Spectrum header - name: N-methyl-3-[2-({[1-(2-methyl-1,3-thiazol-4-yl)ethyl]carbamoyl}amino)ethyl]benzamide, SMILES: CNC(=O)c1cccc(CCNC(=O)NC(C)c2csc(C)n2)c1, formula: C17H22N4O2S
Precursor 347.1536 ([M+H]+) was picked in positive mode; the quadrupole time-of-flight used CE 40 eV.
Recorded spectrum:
**+++, > 30 %** 126.0376 [C6H8NS+]
**++, 5–30 %** 85.0112	162.0918 [C10H12NO+]
**+, ≤ 5 %** 131.0496 [C9H7O+]	148.0762 [C9H10NO+]	205.0976 [C11H13N2O2+]
CCS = 173.3
